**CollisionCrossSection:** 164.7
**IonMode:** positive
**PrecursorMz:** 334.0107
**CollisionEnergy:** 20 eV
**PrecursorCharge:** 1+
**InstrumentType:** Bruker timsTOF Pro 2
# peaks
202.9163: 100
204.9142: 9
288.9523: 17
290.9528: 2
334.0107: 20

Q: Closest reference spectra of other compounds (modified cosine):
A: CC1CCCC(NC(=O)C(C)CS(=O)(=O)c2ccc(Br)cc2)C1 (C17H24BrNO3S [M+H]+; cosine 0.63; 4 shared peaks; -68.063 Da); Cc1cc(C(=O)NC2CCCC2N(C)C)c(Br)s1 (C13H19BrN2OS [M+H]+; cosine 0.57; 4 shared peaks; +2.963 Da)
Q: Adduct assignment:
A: [M+H]+
Q: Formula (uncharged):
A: C12H16BrNO3S
Q: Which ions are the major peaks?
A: 288.9523 C10H10BrO3S+; 202.9163 C6H4BrOS+
Q: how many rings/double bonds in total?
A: 5
Q: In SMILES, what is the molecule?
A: CC(CS(=O)(=O)c1ccc(Br)cc1)C(=O)N(C)C
